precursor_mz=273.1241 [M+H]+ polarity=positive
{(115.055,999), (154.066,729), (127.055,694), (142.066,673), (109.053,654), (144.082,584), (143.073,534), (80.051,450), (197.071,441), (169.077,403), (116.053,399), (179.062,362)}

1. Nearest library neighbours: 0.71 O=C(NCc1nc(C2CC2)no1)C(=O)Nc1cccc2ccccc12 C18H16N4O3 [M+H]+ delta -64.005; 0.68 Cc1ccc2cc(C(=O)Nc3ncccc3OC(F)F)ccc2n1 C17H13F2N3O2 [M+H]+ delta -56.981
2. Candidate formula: C15H16N2O3
3. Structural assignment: c1c(C(=O)Nc2cccc(COC)c2)ccn(C)c1=O
4. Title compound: N-[3-(methoxymethyl)phenyl]-1-methyl-2-oxo-1,2-dihydropyridine-4-carboxamide
5. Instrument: Bruker timsTOF Pro 2
6. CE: 60 eV
7. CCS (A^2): 156.5
